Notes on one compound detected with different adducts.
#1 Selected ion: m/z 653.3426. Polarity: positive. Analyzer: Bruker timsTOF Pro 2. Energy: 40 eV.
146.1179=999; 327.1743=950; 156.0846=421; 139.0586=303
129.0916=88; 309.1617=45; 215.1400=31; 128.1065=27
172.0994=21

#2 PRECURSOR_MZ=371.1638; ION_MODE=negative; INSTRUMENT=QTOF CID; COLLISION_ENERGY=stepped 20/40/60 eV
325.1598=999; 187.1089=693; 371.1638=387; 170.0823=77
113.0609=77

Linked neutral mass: 326.1677 from 653.3426 as [2M+H]+, 326.1656 from 371.1638 as [M+HCOO]-
1. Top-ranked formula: C16H26N2O3S
2. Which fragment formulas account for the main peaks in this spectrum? from the [2M+H]+ precursor, 309.1617 C16H25N2O2S+, 156.0846 C8H14NS+, 146.1179 C7H16NO2+, 139.0586 C8H11S+, 129.0916 C7H13O2+
3. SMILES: Cc1ccc(CC(C)NC(=O)NCC2(CO)CCOCC2)s1
4. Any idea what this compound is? 1-{[4-(hydroxymethyl)oxan-4-yl]methyl}-3-[1-(5-methylthiophen-2-yl)propan-2-yl]urea
